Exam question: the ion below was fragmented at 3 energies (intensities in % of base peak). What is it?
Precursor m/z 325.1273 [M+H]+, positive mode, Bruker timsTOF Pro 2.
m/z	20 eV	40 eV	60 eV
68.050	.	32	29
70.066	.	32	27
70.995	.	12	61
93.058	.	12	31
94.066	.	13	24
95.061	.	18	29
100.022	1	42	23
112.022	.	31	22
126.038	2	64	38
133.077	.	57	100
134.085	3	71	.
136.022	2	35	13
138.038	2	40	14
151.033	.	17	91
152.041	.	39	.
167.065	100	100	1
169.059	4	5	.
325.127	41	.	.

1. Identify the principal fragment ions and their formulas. 167.065 C8H11N2S+, 152.041 C7H8N2S+, 151.033 C7H7N2S+, 138.038 C7H8NS+, 136.022 C7H6NS+, 112.022 C5H6NS+, 100.022 C4H6NS+, 95.061 C5H7N2+
2. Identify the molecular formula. C13H20N6S2
3. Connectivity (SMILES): CC(C)n1c(N)nnc1SCc1csc(N(C)C2CC2)n1
